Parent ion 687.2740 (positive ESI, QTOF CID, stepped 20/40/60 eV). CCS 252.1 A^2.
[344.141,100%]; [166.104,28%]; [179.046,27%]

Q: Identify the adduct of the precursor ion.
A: [2M+H]+
Q: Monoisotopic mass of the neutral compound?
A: 343.1332
Q: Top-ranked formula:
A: C18H18FN3O3
Q: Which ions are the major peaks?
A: 344.141 C18H19FN3O3+
